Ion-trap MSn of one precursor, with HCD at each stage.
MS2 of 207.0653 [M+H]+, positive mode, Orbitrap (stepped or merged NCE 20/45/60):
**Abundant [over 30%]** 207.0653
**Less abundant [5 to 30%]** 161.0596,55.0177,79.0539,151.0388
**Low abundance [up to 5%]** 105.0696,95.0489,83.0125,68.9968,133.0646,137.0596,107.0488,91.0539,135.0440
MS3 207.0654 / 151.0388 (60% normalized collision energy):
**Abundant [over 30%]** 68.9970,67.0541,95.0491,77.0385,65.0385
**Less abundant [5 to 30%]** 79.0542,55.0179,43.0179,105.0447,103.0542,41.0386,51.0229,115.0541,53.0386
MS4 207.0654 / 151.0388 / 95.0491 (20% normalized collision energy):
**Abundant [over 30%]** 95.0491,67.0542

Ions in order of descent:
C11H11O4+, minus C3H4O gives C8H7O3+, minus C2O2 gives C6H7O+
FORMULA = C11H10O4
SMILES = Cc1cc(O)cc2c(=O)oc(CO)cc12
